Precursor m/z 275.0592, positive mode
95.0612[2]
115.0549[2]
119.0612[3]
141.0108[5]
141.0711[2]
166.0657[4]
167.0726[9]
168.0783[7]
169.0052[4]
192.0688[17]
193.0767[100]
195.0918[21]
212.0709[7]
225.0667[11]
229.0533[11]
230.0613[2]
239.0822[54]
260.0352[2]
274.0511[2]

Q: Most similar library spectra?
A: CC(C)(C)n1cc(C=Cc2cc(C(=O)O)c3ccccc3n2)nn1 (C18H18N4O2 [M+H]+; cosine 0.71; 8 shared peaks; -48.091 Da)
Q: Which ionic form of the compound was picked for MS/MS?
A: [M+H]+
Q: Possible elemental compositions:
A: C6H13Cl2FN6O (+2.7 ppm), C14H11ClN2O2 (+3.7 ppm), C7H8ClFN8O (+9.3 ppm); 44 CHNOPSFCl formulas within 10 ppm
Q: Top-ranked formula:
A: C14H11ClN2O2
Q: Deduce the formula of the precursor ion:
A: C14H12ClN2O2+
Q: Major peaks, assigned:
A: 239.0822 C14H11N2O2+, 229.0533 C13H10ClN2+, 195.0918 C13H11N2+, 193.0767 C13H9N2+, 192.0688 C13H8N2+
Q: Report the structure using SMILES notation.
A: CC(=Cc1ccc(C(=O)O)cc1Cl)c1cnccn1
Q: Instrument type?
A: Bruker timsTOF Pro 2
Q: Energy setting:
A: 40 eV
Q: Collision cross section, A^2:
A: 171.6
